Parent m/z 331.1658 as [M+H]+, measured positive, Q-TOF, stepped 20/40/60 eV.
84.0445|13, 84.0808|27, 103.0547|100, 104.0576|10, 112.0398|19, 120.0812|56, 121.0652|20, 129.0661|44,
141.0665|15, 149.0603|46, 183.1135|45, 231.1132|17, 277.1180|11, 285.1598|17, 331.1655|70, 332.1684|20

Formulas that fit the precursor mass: C18H22N2O4 (+1.7 ppm), C8H24Cl2N10 (+6.9 ppm), C18H23ClN4 (-7.9 ppm); 48 CHNOPSFCl formulas within 10 ppm. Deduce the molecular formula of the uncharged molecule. C18H22N2O4. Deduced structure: C1(CN2CC(C(=O)NC(C)(C(=O)O)c3ccccc3)CC2=O)CC1.
